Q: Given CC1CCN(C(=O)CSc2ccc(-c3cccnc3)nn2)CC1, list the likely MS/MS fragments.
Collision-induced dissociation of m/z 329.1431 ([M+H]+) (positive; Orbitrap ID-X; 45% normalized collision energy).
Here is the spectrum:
98.0963 3 C6H12N+
100.1120 7 C6H14N+
171.0791 3
202.0435 100 C10H8N3S+
203.0513 4
230.0386 65 C11H8N3OS+
329.1433 9 C17H21N4OS+
